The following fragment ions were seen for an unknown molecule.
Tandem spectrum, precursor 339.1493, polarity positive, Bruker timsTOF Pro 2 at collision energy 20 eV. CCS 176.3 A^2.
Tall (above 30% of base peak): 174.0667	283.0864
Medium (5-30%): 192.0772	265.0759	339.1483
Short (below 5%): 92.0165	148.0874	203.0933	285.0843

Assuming [M+H]+, what neutral mass results? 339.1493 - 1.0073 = 338.1420 Da.
Of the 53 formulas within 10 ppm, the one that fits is C15H22N4O3S (+2.3 ppm, RDBE 7).
Assign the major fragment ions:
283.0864 C11H15N4O3S+, loss of butene (C4H8)
265.0759 C11H13N4O2S+, loss of C4H10O
174.0667 C9H8N3O+, loss of C6H15NO2S
Portions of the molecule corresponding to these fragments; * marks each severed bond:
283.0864 *S(=O)(=O)CCNC(=O)c1cnn(C)c1-n1cccc1
174.0667 *C(=O)c1cnn(C)c1-n1cccc1
The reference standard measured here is 1-methyl-N-[2-(2-methylpropane-2-sulfonyl)ethyl]-5-(1H-pyrrol-1-yl)-1H-pyrazole-4-carboxamide, C15H22N4O3S, Cn1ncc(C(=O)NCCS(=O)(=O)C(C)(C)C)c1-n1cccc1.
